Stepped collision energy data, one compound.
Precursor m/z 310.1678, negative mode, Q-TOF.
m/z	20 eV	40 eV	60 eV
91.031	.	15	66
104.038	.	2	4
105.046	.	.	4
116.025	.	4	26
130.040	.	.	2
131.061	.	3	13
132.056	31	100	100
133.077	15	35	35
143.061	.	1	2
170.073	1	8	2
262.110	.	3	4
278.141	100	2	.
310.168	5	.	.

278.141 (C16H16N5-) rules the low-energy spectrum, and 132.056 (C7H6N3-) rules the high-energy one.
Ionization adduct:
[M-H]-
What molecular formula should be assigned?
C17H21N5O
Elucidated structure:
COC1CC(c2nc(C)c(C)[nH]2)N(c2ccc(C#N)c(C)n2)C1
Compound:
6-[(2S,4R)-2-(4,5-dimethyl-1H-imidazol-2-yl)-4-methoxypyrrolidin-1-yl]-2-methylpyridine-3-carbonitrile
